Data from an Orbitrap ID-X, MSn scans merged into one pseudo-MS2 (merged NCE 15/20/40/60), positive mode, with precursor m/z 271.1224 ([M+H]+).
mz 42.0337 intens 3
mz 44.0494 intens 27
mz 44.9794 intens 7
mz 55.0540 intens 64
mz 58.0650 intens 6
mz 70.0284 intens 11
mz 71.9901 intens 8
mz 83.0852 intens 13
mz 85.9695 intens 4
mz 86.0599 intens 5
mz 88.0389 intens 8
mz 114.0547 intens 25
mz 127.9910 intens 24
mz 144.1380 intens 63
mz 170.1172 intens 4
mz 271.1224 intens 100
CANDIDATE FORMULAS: C11H18N4O2S (+0.3 ppm), C19H14N2 (-2.1 ppm), C6H13F3N8O (-4.9 ppm); 12 CHNOPSFCl formulas within 5 ppm
FORMULA: C11H18N4O2S
SMILES: CC(C)CC1COCCN1C(=O)Nc1cnns1
